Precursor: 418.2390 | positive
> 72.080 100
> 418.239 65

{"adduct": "[M+H]+", "candidate_formulas": "C21H37Cl2N3O (+0.9 ppm), C16H36FN3O6S (+2.0 ppm), C19H33ClFN5O2 (+2.5 ppm), C19H36ClN5OS (-2.8 ppm), C27H31NO3 (+3.2 ppm); 33 CHNOPSFCl formulas within 5 ppm", "formula": "C27H31NO3", "fragments": "72.080 C4H10N+", "smiles": "CN(C)CCOc1ccc(C(=C(CCCO)c2ccccc2)c2ccc(O)cc2)cc1", "instrument": "Orbitrap ID-X", "collision_energy": "NCE 20"}
